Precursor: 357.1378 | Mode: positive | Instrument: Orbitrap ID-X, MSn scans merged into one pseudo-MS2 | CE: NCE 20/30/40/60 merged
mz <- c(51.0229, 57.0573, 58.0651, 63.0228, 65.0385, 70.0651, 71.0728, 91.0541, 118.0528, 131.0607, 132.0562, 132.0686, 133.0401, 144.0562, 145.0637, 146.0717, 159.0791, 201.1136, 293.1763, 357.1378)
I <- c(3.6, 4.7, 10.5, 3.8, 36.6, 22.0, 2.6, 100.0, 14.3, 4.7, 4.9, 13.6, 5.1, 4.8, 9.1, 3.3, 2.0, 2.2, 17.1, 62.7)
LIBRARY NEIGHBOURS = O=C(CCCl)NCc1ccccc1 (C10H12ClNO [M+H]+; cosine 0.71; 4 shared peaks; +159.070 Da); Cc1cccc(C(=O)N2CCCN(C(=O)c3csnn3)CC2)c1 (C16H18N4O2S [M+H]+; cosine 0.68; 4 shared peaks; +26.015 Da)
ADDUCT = [M+H]+
NEUTRAL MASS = 356.1307
FORMULA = C18H20N4O2S
DIAGNOSTIC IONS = 91.0541 = benzyl/tropylium, 70.0651 = pyrrolinium (proline/pyrrolidine immonium)
SMILES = N1(c2ccc(C#N)nc2)CCC(N(C)S(=O)(=O)Cc2ccccc2)C1
